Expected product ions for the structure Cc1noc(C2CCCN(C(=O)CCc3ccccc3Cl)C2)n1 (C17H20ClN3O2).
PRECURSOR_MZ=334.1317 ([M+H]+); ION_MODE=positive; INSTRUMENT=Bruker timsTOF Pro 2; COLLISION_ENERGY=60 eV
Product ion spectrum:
103.0551: 100
139.0318: 32
139.0875: 30
77.0391: 29
125.0161: 29
82.0657: 14
84.0811: 10
95.0613: 9
89.0386: 3
83.0244: 3
168.1144: 3
102.0470: 3
125.0724: 3
69.0450: 2
CCS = 167.0
